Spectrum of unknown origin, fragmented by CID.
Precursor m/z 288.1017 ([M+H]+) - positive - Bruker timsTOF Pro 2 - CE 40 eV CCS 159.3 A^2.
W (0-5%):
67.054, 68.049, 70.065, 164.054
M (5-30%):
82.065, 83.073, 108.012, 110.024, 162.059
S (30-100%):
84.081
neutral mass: 287.0940
formula: C11H17N3O4S
rdbe: 5
smiles: Cc1cc(C(=O)NC2CCCN(S(C)(=O)=O)C2)no1
